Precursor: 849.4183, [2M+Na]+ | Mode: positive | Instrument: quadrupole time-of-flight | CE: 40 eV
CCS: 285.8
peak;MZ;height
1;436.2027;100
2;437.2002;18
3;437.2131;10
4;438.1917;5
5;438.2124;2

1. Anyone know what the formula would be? C23H31N3O2S
2. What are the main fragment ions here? 436.2027 C23H31N3NaO2S+
